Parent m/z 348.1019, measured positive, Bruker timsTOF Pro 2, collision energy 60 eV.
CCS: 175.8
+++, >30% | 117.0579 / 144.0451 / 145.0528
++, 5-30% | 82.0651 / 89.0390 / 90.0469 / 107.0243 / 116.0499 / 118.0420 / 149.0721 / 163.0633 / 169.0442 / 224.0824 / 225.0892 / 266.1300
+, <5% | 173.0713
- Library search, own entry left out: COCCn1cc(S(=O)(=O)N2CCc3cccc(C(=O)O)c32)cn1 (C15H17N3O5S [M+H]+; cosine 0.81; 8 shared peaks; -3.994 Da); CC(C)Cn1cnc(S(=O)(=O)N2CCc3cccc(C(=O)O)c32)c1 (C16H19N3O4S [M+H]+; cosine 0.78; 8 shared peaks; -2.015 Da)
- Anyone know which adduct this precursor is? [M+H]+
- From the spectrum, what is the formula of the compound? C16H17N3O4S
- What's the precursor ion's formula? C16H18N3O4S+
- Predicted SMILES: O=C(O)c1cccc2c1N(S(=O)(=O)c1cn3c(n1)CCCC3)CC2
